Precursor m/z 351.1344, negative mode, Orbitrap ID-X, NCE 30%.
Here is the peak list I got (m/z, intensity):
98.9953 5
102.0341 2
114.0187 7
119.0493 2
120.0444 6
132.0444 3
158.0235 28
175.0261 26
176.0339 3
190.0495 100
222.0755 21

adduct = [M-H]-
neutral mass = 352.1423
formula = C20H20N2O4
rdbe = 12
smiles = COC(=O)C(Cc1c[nH]c2ccccc12)NC(=O)c1ccccc1OC
